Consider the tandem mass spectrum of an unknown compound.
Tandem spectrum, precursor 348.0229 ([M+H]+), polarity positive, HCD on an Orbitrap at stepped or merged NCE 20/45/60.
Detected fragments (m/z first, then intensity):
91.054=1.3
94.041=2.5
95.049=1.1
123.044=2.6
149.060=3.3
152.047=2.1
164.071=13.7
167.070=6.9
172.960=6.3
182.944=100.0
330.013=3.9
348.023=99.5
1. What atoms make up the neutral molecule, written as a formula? C16H14BrNO3
2. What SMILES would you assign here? Cc1cc(NC(=O)c2ccc(Br)cc2)cc2c1OCCO2
